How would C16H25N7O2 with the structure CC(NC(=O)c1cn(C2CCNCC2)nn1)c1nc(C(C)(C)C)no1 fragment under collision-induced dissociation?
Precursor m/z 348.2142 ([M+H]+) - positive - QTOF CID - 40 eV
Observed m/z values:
{82.0658, 71}
{84.0815, 999}
{123.0928, 26}
{139.1109, 26}
{151.0877, 78}
